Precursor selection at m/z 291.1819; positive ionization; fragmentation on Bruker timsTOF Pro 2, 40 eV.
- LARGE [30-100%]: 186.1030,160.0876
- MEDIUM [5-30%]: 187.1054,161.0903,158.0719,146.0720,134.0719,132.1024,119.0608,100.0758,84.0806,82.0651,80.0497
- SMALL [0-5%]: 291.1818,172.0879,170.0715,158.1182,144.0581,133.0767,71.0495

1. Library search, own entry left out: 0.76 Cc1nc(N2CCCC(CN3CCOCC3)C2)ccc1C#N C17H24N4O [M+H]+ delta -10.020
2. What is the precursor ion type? [M+H]+
3. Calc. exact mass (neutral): 290.1743
4. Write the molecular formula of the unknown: C15H22N4O2
5. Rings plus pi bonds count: 7
6. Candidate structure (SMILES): COCC(O)CN1CCN(c2nc3ccccc3[nH]2)CC1
